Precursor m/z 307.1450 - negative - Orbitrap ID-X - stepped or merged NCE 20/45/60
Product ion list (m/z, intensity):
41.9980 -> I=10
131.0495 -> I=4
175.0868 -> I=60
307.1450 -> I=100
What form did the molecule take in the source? [M-H]-. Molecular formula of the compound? C19H20N2O2. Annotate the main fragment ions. 175.0868 C10H11N2O-, 131.0495 C9H7O-, 41.9980 CNO-. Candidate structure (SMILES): O=C(CCc1ccccc1)Nc1cccc(N2CCCC2=O)c1.
